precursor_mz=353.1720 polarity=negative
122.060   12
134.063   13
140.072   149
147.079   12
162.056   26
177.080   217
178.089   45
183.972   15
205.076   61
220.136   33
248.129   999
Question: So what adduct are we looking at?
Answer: [M+HCOO]-
Question: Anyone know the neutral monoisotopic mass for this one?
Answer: 308.1736
Question: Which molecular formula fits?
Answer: C16H24N2O4
Question: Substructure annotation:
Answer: amide, alcohol, piperidine, furan
Question: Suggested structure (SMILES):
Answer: Cc1oc(C(C)C)cc1C(=O)N1CCCC(O)(CC(N)=O)C1
Question: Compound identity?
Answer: 2-{3-hydroxy-1-[2-methyl-5-(propan-2-yl)furan-3-carbonyl]piperidin-3-yl}acetamide
Question: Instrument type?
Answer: Bruker timsTOF Pro 2
Question: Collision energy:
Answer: 40 eV
Question: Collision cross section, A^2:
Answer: 184.1
